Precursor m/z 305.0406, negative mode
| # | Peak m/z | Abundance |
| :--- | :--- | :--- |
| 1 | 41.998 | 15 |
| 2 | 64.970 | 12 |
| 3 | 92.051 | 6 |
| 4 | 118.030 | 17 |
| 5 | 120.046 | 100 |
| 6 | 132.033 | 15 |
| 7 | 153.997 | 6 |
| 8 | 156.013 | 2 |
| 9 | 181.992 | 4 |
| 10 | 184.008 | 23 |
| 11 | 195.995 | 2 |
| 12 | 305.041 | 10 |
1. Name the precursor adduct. [M-H]-
2. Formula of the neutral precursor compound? C14H11FN2O3S
3. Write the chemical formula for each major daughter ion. 184.008 C7H6NO3S-; 132.033 C7H4N2O-; 120.046 C7H6NO-; 118.030 C7H4NO-; 41.998 CNO-
4. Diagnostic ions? 41.998 = cyanate
5. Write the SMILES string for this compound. O=C1Nc2ccccc2S(=O)(=O)N1Cc1ccc(F)cc1
6. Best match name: 2-[(4-fluorophenyl)methyl]-3,4-dihydro-2H-1lambda6,2,4-benzothiadiazine-1,1,3-trione
7. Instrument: Orbitrap ID-X
8. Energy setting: NCE 45
